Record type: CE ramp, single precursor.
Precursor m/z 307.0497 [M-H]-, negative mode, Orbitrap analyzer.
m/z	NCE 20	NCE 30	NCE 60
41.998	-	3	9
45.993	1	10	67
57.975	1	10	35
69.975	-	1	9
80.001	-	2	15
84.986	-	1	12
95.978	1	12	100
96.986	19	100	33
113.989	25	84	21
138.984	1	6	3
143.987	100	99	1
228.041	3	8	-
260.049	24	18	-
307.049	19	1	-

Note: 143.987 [C3H2N3O2S-] is the top peak at low CE, replaced by 95.978 [C3N2S-] once the energy is high.
Identify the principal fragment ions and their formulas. 260.049 C12H10N3O2S-, 143.987 C3H2N3O2S-, 113.989 C3H2N2OS-, 96.986 C3HN2S-, 95.978 C3N2S-, 84.986 C2HN2S-, 45.993 NO2-. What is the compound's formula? C12H12N4O4S. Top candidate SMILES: COc1ccc(CNC(=O)Nc2ncc([N+](=O)[O-])s2)cc1. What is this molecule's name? AR-A014418.
